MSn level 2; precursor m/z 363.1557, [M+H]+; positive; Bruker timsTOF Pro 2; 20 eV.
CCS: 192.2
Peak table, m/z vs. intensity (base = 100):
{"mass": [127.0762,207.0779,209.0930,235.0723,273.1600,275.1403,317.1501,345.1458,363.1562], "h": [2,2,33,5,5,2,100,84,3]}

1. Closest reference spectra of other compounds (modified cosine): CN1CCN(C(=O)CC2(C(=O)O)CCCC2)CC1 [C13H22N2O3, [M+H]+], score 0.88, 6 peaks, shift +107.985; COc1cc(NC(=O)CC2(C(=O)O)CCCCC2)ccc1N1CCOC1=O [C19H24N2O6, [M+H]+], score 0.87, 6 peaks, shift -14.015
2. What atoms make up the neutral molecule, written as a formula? C18H22N2O6
3. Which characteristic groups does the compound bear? carboxylic acid, amide, methoxy, carbamate, benzene ring
4. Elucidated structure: COc1cc(NC(=O)CC2(C(=O)O)CCCC2)ccc1N1CCOC1=O
5. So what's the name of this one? 1-({[3-methoxy-4-(2-oxo-1,3-oxazolidin-3-yl)phenyl]carbamoyl}methyl)cyclopentane-1-carboxylic acid
